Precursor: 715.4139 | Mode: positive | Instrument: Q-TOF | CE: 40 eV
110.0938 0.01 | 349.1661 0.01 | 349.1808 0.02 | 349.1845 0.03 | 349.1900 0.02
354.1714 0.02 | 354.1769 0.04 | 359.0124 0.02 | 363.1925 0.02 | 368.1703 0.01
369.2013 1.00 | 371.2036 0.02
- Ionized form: [2M+Na]+
- Which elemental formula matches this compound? C17H26N6O2
- Top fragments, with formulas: 369.2013 C17H26N6NaO2+
- Predicted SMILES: CCC(CC)n1ncc(C(=O)N2CCCC(c3nc(=O)[nH][nH]3)C2)c1C
